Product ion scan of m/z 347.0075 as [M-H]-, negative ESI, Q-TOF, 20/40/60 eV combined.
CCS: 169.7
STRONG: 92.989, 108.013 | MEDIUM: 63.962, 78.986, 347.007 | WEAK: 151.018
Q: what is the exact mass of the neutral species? 348.0143. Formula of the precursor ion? C12H16BrN2O3S-. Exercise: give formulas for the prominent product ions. 108.013 C2H6NO2S-; 92.989 CH3NO2S-; 78.986 CH3O2S-. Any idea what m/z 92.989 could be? CH3NO2S-. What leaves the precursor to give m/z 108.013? C10H10BrNO. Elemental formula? C12H17BrN2O3S. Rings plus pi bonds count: 5. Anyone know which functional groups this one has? amide, sulfonamide, benzene ring, aryl bromide. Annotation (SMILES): O=S(=O)(CC(=O)NC(C)Cc1ccc(Br)cc1)NC.
